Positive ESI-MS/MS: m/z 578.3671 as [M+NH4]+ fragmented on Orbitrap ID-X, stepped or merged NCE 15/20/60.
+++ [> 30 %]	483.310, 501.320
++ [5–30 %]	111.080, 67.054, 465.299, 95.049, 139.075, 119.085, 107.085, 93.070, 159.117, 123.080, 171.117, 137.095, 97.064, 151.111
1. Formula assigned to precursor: C32H52NO8+
2. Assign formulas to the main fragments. 501.320 C30H45O6+; 483.310 C30H43O5+; 111.080 C7H11O+
3. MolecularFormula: C32H48O8
4. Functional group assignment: ester, ketone, alcohol, steroid-type tetracycle
5. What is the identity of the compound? CUCURBITACIN Q1
6. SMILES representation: CC(=O)OC(C)(C)C=CC(=O)C(C)(O)C1C(O)CC2(C)C3CC=C4C(CC(O)C(O)C4(C)C)C3(C)C(=O)CC12C
7. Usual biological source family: Elaeocarpaceae
